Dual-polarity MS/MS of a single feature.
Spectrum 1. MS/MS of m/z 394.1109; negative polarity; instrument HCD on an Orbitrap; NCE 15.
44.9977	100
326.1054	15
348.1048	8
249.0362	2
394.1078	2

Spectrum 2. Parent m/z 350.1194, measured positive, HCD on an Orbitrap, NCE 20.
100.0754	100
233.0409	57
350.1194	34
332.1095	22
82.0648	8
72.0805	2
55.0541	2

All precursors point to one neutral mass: 349.1127 from 394.1109 as [M+HCOO]-; 349.1121 from 350.1194 as [M+H]+.
Q: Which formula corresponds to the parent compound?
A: C18H17F2NO4
Q: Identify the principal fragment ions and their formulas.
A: from the [M+H]+ precursor, 332.1095 C18H16F2NO3+; 233.0409 C13H7F2O2+; 100.0754 C5H10NO+; 82.0648 C5H8N+
Q: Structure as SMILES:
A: O=C(c1cc(F)c(Oc2ccccc2)c(F)c1)N1CC(O)CC1CO
